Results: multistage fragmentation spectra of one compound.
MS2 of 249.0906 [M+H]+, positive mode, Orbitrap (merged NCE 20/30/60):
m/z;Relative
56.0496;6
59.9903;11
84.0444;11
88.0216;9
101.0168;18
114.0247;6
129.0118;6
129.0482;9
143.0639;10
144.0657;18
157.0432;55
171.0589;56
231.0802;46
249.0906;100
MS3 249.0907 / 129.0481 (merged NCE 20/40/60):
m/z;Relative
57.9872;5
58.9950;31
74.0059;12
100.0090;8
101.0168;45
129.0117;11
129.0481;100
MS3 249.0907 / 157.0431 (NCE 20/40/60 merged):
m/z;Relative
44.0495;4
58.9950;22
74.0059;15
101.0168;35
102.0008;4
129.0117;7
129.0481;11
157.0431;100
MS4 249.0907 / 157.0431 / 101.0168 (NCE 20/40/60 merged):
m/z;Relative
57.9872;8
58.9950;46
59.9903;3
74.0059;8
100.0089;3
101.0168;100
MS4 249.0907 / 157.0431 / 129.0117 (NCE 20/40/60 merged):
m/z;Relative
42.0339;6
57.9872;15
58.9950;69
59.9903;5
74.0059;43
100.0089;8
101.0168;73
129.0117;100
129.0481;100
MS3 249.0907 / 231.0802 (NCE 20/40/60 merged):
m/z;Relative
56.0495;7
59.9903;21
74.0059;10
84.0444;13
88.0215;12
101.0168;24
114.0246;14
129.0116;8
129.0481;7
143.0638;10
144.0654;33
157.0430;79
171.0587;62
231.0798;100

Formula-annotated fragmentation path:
C9H17N2O4S+, minus C4H8O4 gives C5H9N2S+
C9H17N2O4S+, minus C3H8O3 gives C6H9N2OS+, minus C3H4O gives C3H5N2S+
C9H17N2O4S+, minus C3H8O3 gives C6H9N2OS+, minus C2H4 gives C4H5N2OS+
C9H17N2O4S+, minus H2O gives C9H15N2O3S+
{"formula": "C9H16N2O4S", "class": "Organooxygen compounds / Carbohydrates and carbohydrate conjugates", "smiles": "CCNC1=NC2C(OC(CO)C(O)C2O)S1"}
